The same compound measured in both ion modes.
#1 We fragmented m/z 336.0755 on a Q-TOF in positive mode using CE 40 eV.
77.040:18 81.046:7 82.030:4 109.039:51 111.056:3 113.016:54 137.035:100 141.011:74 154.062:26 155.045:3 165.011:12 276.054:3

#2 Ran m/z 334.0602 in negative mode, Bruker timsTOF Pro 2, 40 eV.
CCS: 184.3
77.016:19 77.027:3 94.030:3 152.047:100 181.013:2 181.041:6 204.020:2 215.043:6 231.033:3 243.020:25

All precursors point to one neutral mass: 335.0682 from 336.0755 as [M+H]+, 335.0675 from 334.0602 as [M-H]-.
Molecular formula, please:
C15H14ClN3O4
List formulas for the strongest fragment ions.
from the [M+H]+ precursor, 154.062 C6H8N3O2+, 137.035 C6H5N2O2+, 113.016 C6H6Cl+, 109.039 C5H5N2O+, 77.040 C6H5+
What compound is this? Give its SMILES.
COc1ccc(C(=O)NC(CC(=O)O)c2cccc(Cl)c2)nn1
